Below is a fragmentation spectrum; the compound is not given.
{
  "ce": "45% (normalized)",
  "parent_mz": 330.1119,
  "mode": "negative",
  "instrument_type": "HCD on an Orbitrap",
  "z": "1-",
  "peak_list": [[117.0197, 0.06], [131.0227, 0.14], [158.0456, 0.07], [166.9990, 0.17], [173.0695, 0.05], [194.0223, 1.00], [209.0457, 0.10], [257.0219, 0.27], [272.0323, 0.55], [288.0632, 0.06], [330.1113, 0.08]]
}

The [M-H]- assignment implies a neutral mass of 330.1119 + 1.0073 = 331.1192 Da.
Of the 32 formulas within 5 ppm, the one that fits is C16H18ClN5O (-2.5 ppm, RDBE 10).
Breaking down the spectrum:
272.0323 C12H7ClN5O-, loss of C4H10
257.0219 C12H6ClN4O-, loss of C4H11N
194.0223 C7H5ClN5-, loss of C9H12O
166.9990 C5H2ClN5-, loss of C11H15O
131.0227 C5HN5-, loss of C11H16ClO
Cleaved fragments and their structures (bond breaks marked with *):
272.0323 *Oc1ccc(CNc2nc(Cl)nc3c2ncn3*)cc1
166.9990 *Nc1nc(Cl)nc2c1ncn2*
Everything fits COc1ccc(CNc2nc(Cl)nc3c2ncn3C(C)C)cc1, a C16H18ClN5O molecule.
